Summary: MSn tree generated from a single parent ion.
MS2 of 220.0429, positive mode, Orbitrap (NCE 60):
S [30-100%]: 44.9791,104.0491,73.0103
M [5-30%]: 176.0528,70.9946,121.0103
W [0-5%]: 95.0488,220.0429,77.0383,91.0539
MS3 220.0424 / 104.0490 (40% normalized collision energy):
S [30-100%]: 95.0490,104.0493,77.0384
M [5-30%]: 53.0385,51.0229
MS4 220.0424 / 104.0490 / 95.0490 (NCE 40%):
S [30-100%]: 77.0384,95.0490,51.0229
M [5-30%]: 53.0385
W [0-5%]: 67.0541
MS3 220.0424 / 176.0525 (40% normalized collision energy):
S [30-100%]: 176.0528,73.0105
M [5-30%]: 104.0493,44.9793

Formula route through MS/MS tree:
C11H10NO2S+, minus CO2 gives C10H10NS+
{"adduct": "[M+H]+", "formula": "C11H9NO2S", "smiles": "Cc1nc(-c2ccccc2)sc1C(=O)O"}
